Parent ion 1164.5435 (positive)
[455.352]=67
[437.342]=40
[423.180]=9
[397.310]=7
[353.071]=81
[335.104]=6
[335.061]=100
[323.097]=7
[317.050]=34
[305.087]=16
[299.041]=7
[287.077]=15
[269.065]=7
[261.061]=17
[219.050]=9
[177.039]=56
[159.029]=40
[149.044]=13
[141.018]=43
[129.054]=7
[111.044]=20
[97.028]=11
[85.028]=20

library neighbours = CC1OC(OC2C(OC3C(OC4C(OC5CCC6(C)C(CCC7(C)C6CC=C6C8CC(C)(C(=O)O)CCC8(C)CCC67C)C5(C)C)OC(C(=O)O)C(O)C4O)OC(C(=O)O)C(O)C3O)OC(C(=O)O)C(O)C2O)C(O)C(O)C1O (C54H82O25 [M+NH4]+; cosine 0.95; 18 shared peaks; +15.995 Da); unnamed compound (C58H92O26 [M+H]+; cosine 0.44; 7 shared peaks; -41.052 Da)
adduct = [M+NH4]+
neutral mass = 1146.5094
formula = C54H82O26
rdbe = 14
smiles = CC1OC(OC2C(OC3C(OC4C(OC5CCC6(C)C(CCC7(C)C6CC=C6C8CC(C)(C(=O)O)CCC8(C)CCC67C)C5(C)CO)OC(C(=O)O)C(O)C4O)OC(C(=O)O)C(O)C3O)OC(C(=O)O)C(O)C2O)C(O)C(O)C1O
instrument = Orbitrap ID-X
collision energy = NCE 20%
